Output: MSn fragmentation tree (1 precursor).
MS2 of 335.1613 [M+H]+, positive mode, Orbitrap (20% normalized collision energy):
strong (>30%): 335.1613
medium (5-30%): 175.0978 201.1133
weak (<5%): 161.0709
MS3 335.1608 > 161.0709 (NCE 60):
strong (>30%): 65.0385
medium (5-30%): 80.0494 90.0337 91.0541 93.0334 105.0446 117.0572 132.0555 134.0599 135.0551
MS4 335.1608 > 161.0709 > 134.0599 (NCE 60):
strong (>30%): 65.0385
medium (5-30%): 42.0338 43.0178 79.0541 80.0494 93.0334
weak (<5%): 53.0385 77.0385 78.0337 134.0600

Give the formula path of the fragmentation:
C18H19N6O+ -(C9H10N4)-> C9H9N2O+ -(CHN)-> C8H8NO+
1. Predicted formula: C18H18N6O
2. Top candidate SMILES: Cc1cc2c(N3CCN(c4nc5ccccc5o4)CC3)nccn2n1
